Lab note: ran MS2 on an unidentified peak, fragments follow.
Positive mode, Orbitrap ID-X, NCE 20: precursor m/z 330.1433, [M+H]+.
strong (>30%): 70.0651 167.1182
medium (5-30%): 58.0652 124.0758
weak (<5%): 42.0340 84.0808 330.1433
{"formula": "C15H18F3N3O2", "groups": "lactam, tertiary amine, pyridine, trifluoromethyl", "smiles": "CN1CC(CN2CC(Oc3ccnc(C(F)(F)F)c3)C2)CC1=O"}
